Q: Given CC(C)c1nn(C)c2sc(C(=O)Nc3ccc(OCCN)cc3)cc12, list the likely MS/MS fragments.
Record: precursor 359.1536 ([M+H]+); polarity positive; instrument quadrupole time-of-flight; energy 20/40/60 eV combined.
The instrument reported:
30-100%	207.059 / 316.111 / 359.154
5-30%	137.017 / 139.033 / 165.012 / 181.080 / 209.056
0-5%	95.990 / 106.052 / 108.045 / 110.006 / 138.037 / 164.041 / 165.048 / 274.064 / 318.111
Ion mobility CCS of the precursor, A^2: 196.3
